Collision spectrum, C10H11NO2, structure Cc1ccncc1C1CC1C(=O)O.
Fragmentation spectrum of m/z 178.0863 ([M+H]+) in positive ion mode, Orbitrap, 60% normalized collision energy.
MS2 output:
strong (>30%): 118.065 [C8H8N+] 132.081 [C9H10N+]
medium (5-30%): 86.003 91.054 [C7H7+] 115.054 [C9H7+] 117.057 [C8H7N+] 130.065 [C9H8N+]
weak (<5%): 93.057 [C6H7N+] 131.073 [C9H9N+]
